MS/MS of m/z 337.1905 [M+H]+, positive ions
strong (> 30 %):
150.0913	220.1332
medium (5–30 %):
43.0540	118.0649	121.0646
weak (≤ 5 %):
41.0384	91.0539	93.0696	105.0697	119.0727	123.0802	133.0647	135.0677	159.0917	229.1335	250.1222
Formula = C21H24N2O2
Fragments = 220.1332 C13H18NO2+; 150.0913 C9H12NO+; 121.0646 C8H9O+; 118.0649 C8H8N+; 43.0540 C3H7+
Groups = amide; methoxy; benzene ring; indole
Smiles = COc1ccc(C(CNC(=O)C(C)C)c2c[nH]c3ccccc23)cc1
Instrument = Orbitrap ID-X
Collision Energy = NCE 15/20/60 merged
